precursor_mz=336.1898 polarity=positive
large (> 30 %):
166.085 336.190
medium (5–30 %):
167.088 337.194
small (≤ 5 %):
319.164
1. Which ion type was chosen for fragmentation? [M+H]+
2. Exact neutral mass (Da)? 335.1821
3. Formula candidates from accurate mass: C8H24F3N9S (-0.7 ppm), C15H24F3N3O2 (+1.4 ppm), C17H25N3O4 (-5.9 ppm), C14H26FN3O5 (-9.3 ppm); 28 CHNOPSFCl formulas within 10 ppm
4. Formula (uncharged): C15H24F3N3O2
5. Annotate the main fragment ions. 166.085 C7H11F3N+
6. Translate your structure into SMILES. NC(=O)CC1CCCCN1C(=O)CN1CCC(C(F)(F)F)CC1
7. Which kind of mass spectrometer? Bruker timsTOF Pro 2
8. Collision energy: 20/40/60 eV combined
9. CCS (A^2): 176.3
